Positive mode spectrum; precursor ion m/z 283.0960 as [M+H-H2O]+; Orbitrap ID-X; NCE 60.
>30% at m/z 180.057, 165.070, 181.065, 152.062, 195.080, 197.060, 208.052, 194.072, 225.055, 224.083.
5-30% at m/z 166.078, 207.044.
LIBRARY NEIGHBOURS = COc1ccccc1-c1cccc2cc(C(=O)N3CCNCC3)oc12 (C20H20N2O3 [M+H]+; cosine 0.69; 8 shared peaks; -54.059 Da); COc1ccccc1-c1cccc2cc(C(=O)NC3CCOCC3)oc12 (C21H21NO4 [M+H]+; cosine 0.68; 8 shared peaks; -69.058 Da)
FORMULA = C17H16O5
SMILES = COc1cccc(C(O)C2OC(=O)c3ccccc32)c1OC
